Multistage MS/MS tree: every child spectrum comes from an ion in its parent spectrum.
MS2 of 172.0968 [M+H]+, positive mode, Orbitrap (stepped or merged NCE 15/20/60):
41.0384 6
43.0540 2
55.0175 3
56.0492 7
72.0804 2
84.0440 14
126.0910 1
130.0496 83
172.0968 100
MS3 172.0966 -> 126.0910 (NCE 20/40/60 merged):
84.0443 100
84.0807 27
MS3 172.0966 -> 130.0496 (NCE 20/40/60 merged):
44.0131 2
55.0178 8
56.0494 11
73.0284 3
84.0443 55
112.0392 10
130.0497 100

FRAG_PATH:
C8H14NO3+ -(CH2O2)-> C7H12NO+
C8H14NO3+ -(C3H6)-> C5H8NO3+
What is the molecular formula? C8H13NO3
Please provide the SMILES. CC(C)N1CC(C(=O)O)CC1=O
